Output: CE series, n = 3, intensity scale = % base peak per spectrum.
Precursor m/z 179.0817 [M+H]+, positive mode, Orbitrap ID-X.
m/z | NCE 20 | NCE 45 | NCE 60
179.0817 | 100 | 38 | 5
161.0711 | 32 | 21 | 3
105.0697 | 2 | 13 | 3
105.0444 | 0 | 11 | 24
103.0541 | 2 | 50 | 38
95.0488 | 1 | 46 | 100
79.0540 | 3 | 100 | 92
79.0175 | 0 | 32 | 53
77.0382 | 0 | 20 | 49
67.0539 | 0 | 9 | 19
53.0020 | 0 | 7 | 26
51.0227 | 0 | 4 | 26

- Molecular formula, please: C9H10N2O2
- Report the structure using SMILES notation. O=C(O)c1cc2n(n1)CC1(CC1)C2
